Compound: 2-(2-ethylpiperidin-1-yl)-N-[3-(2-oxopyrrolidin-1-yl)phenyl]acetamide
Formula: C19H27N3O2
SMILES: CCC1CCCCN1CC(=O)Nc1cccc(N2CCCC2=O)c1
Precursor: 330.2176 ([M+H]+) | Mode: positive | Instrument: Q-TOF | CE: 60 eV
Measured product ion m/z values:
82.0653 4 C5H8N+
84.0810 45 C5H10N+
95.0858 14 C7H11+
98.0969 55 C6H12N+
121.0757 3 C7H9N2+
126.1281 100 C8H16N+
177.1028 15 C10H13N2O+
189.1025 9 C11H13N2O+
Ion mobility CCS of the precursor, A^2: 179.6
